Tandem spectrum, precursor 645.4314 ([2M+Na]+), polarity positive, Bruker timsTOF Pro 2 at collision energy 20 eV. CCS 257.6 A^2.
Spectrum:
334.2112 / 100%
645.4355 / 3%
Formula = C16H29N3O3
Precursor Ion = C32H58N6NaO6+
Fragments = 334.2112 C16H29N3NaO3+
